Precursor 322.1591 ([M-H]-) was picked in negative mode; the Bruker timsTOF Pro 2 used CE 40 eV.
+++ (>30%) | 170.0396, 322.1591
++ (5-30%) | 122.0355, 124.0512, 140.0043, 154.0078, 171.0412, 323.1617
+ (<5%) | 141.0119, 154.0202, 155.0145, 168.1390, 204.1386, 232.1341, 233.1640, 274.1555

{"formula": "C16H25N3O2S", "smiles": "CSc1nc(=O)cc(CNC(=O)C2CC(C)CC(C)(C)C2)[nH]1"}
